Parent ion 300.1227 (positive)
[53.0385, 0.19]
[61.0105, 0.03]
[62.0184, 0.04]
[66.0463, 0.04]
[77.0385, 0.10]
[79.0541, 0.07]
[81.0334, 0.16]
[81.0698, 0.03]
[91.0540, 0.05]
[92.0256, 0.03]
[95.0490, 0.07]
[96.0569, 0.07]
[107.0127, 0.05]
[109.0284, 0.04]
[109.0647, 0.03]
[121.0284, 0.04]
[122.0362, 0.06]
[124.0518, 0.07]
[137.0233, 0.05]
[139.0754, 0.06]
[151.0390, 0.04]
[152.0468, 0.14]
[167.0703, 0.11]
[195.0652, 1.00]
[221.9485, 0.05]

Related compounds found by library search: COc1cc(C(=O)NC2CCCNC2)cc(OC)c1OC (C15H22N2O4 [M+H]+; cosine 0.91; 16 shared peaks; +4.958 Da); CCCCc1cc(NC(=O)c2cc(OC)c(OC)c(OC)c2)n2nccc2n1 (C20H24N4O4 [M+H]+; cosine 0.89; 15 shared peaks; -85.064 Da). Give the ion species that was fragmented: [M+H]+. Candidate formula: C17H17NO4. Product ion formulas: 109.0647 C7H9O+; 91.0540 C7H7+; 79.0541 C6H7+; 77.0385 C6H5+. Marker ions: 91.0540 = benzyl/tropylium, 77.0385 = phenyl. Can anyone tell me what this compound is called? 3-{[(benzyloxy)carbonyl]amino}-3-phenylpropanoic acid. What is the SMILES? c1ccccc1C(CC(=O)O)NC(=O)OCc1ccccc1. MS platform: Orbitrap ID-X, MSn scans merged into one pseudo-MS2. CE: stepped or merged NCE 15/20/40/60.
